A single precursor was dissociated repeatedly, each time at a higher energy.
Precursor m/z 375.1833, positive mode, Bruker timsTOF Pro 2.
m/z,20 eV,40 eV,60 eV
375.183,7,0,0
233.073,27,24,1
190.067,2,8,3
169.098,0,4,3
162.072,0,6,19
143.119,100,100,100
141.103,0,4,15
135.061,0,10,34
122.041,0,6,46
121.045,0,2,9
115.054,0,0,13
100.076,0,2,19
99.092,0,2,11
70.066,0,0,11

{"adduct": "[M+H]+", "formula": "C19H23FN4O3", "smiles": "O=C(NCCc1coc(-c2ccc(F)cc2)n1)N1CCN2CCOCC2C1"}
